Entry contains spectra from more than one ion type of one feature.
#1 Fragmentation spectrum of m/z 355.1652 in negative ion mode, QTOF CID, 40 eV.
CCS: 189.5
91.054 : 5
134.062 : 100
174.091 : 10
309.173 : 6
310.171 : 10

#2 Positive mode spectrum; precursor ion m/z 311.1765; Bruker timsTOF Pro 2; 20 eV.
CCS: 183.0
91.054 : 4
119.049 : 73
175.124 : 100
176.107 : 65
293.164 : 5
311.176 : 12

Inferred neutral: 310.1670 from 355.1652 as [M+HCOO]-; 310.1692 from 311.1765 as [M+H]+
Formula: C19H22N2O2
Fragments: from the [M+HCOO]- precursor, 310.171 C19H22N2O2-, 134.062 C8H8NO-
Smiles: c1ccc(C)cc1C(=O)NC(C)CNC(=O)c1cccc(C)c1
